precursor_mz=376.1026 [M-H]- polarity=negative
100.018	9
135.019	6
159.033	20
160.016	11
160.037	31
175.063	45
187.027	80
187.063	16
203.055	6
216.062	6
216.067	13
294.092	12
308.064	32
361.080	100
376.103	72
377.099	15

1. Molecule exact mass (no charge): 377.1100
2. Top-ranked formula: C17H14F3N5O2
3. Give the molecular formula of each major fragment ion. 361.080 C16H10F3N5O2-, 187.027 C8H3N4O2-, 175.063 C8H7N4O-, 160.037 C7H5F3N-, 160.016 C7H2N3O2-
4. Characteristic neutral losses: CH3 (a methyl radical) to 361.080
5. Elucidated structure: Cc1noc2ncnc(NC3CCN(c4ccccc4C(F)(F)F)C3=O)c12
6. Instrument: Bruker timsTOF Pro 2
7. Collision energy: stepped 20/40/60 eV
8. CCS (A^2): 190.8
